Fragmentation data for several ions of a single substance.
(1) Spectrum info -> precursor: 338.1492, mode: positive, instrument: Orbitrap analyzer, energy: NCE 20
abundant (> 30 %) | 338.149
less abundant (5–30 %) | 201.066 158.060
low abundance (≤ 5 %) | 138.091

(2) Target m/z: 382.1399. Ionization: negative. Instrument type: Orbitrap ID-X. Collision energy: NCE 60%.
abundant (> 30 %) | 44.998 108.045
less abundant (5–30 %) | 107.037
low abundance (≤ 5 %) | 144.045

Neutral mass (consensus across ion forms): 337.1419 from 338.1492 as [M+H]+; 337.1417 from 382.1399 as [M+HCOO]-
State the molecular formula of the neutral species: C19H19N3O3
Annotate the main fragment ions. from the [M+HCOO]- precursor, 144.045 C9H6NO-; 108.045 C6H6NO-; 107.037 C6H5NO-
What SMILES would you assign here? CCOc1ccccc1NC(=O)NCc1ccc(-c2ccco2)nc1
